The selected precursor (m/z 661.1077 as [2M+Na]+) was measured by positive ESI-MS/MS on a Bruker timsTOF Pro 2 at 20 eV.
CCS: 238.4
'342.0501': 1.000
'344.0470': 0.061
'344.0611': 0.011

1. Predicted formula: C12H12F3N3O2S
